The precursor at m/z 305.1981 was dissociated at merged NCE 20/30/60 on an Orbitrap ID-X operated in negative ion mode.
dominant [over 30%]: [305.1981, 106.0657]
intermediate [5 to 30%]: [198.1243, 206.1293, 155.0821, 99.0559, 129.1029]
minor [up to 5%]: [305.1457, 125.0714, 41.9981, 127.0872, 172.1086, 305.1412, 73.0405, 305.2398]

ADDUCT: [M-H]-
NEUTRAL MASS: 306.2056
FORMULA: C16H26N4O2
PRECURSOR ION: C16H25N4O2-
FRAGMENTS: 206.1293 C11H16N3O-; 198.1243 C9H16N3O2-; 106.0657 C7H8N-
SMILES: CC(C)C(N)C(=O)NCC(=O)NCCN(C)c1ccccc1
